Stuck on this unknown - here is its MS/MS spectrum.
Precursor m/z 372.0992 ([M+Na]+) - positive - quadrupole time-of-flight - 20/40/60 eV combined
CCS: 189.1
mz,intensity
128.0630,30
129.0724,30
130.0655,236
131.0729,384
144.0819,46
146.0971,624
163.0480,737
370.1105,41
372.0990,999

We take [M+Na]+, so the intact neutral weighs 372.0992 - 22.9892 = 349.1100 Da.
Of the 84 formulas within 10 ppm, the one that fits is C16H19N3O4S (+1.0 ppm, RDBE 9).
Peak-by-peak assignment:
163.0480 C6H8N2NaO2+, loss of C10H11NO2S
146.0971 C10H12N+, loss of C6H7N2NaO4S
131.0729 C9H9N+, loss of C7H10N2NaO4S
130.0655 C9H8N+, loss of C7H11N2NaO4S
Annotated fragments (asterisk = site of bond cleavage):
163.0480 *c1[nH]ncc1C(=O)OCC
146.0971 *N1CCCc2cc(C)ccc21
131.0729 *c1ccc2c(c1)CCCN2*
130.0655 *c1ccc2c(c1)CCCN2*
Pretty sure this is CCOC(=O)c1cn[nH]c1S(=O)(=O)N1CCCc2cc(C)ccc21 - formula checks out as C16H19N3O4S.
